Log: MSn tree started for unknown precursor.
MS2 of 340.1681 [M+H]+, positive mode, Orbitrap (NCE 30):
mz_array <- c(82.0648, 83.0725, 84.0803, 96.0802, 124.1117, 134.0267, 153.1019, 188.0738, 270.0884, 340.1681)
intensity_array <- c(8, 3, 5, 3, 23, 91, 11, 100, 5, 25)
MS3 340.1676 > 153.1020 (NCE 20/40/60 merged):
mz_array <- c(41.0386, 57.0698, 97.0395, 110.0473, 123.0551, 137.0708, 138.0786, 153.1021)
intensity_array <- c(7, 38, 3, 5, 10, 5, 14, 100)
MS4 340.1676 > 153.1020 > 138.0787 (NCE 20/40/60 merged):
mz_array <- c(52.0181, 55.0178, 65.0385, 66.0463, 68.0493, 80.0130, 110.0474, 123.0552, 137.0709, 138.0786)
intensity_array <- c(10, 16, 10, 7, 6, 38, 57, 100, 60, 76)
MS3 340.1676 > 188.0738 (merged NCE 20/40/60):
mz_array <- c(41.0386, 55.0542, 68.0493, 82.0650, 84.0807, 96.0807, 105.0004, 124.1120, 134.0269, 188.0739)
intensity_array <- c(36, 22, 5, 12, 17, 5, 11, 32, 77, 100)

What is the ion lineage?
C16H26N3O3S+ -(C8H13NO2S)-> C8H13N2O+ -(CH3)-> C7H10N2O+
C16H26N3O3S+ -(C8H12N2O)-> C8H14NO2S+
- Based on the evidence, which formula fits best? C16H25N3O3S
- Which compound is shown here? 3-tert-butyl-6-{[1-(cyclopropanesulfonyl)pyrrolidin-3-yl]methoxy}pyridazine
- 2D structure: CC(C)(C)c1ccc(OCC2CCN(S(=O)(=O)C3CC3)C2)nn1
